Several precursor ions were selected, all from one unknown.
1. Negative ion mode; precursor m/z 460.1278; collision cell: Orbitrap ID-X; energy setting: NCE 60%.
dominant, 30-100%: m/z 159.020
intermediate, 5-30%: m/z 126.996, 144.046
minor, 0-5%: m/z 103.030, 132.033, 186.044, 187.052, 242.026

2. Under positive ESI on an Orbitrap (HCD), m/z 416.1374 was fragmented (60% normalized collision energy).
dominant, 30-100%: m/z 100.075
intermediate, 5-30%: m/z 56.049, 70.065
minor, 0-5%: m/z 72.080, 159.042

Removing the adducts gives 415.1296 from 460.1278 as [M+HCOO]-, 415.1301 from 416.1374 as [M+H]+.
1. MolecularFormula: C21H22ClN3O4
2. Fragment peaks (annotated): from the [M+HCOO]- precursor, 159.020 C8H3N2O2-, 144.046 C9H6NO-, 126.996 C6H4ClO-
3. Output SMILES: CC(Oc1ccccc1Cl)C(=O)Nc1ccc2onc(CN3CCOCC3)c2c1
